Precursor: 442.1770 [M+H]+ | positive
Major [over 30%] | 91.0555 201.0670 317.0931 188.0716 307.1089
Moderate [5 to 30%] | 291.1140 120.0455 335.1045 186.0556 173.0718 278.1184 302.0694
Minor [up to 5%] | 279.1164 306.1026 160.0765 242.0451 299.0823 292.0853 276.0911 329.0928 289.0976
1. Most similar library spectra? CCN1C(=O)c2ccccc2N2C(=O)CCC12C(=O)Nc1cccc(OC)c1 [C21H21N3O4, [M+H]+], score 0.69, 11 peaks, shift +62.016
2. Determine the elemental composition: C26H23N3O4
3. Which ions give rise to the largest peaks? 335.1045 C19H15N2O4+, 317.0931 C19H13N2O3+, 307.1089 C18H15N2O3+, 291.1140 C18H15N2O2+, 201.0670 C11H9N2O2+, 188.0716 C11H10NO2+, 120.0455 C7H6NO+, 91.0555 C7H7+
4. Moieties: amide; lactam; methoxy; benzene ring
5. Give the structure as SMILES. C(=O)(Nc1cccc(OC)c1)C12CCC(=O)N1c1ccccc1C(=O)N2Cc1ccccc1
6. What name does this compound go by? 4-benzyl-N-(3-methoxyphenyl)-1,5-dioxo-1H,2H,3H,3aH,4H,5H-pyrrolo[1,2-a]quinazoline-3a-carboxamide
7. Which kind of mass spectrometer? Bruker timsTOF Pro 2
8. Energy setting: 40 eV
9. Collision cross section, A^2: 206.2
